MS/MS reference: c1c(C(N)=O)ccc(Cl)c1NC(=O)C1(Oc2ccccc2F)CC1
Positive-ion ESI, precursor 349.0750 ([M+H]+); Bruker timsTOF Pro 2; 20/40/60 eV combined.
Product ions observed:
S [over 30%]: 103.055,130.065,151.056,332.049
M [5 to 30%]: 131.073,166.042,296.073,349.076
CCS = 186.2
